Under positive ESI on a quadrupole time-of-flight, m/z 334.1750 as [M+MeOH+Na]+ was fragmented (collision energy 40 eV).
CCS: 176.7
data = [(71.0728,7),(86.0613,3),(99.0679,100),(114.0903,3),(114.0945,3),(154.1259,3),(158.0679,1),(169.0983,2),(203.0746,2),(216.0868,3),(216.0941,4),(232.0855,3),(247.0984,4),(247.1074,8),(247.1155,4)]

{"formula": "C14H21N3O3", "precursor_ion": "C15H25N3NaO4+", "fragments": "247.1074 C13H15N2O3+, 114.0903 C6H12NO+, 99.0679 C5H9NO+, 71.0728 C4H9N+", "smiles": "Cc1nc(C(=O)N2CCCC(C(C)(C)C(=O)O)C2)c[nH]1", "name": "2-methyl-2-[1-(2-methyl-1H-imidazole-4-carbonyl)piperidin-3-yl]propanoic acid"}
